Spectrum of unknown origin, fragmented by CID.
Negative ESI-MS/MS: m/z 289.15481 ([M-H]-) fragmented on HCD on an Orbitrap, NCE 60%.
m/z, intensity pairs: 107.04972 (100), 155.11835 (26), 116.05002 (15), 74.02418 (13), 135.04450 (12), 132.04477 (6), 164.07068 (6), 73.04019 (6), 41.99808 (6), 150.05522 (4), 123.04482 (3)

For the [M-H]- case the neutral comes to 289.15481 + 1.0073 = 290.1621 Da.
Only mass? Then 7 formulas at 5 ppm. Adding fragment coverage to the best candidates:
C10H23N6O2P +0.3 ppm, 89%
C9H19FN8O2 +2.0 ppm, 89%
C16H22N2O3 -3.3 ppm, 100%
The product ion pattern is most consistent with C16H22N2O3 (mass error -3.3 ppm, RDBE 7).
Taking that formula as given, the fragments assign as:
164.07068 C9H10NO2-, loss of C7H11NO
155.11835 C8H15N2O-, loss of C8H6O2
135.04450 C8H7O2-, loss of C8H14N2O
132.04477 C8H6NO-, loss of C8H15NO2
116.05002 C8H6N-, loss of C8H15NO3
107.04972 C7H7O-, loss of C9H14N2O2
73.04019 C2H5N2O-, loss of C14H16O2
Structural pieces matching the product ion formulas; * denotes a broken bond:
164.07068 *CNC(=O)c1cc(C)ccc1O
155.11835 *NCC(=O)NC1CCCCC1
135.04450 *C(=O)c1cc(C)ccc1O
132.04477 *NC(=O)c1cc(C)ccc1*
Structure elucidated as Cc1ccc(O)c(C(=O)NCC(=O)NC2CCCCC2)c1; its formula is C16H22N2O3.
